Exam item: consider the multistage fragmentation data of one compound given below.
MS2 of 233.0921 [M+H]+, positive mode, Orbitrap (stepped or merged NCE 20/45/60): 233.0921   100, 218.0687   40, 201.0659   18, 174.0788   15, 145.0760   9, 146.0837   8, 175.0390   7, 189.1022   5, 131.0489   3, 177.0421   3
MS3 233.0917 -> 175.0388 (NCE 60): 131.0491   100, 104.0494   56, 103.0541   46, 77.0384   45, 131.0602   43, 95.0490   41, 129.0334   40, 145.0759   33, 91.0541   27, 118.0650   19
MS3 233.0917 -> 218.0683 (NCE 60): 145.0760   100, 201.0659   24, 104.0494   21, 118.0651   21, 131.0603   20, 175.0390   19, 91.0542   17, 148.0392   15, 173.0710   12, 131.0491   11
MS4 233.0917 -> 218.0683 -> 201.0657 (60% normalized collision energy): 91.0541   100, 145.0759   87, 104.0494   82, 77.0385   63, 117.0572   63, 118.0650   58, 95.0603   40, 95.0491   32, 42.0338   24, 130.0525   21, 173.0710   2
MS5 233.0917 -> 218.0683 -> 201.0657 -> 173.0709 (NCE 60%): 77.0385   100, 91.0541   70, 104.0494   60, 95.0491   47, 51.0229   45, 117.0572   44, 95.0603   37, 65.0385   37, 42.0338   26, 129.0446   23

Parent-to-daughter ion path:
C12H13N2O3+ -(C2H6N2)-> C10H7O3+
C12H13N2O3+ -(CH3)-> C11H10N2O3+ -(HO)-> C11H9N2O2+ -(CO)-> C10H9N2O+
Which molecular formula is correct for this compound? C12H12N2O3
Enter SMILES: COc1ccc(C(=O)O)cc1-c1ccn(C)n1
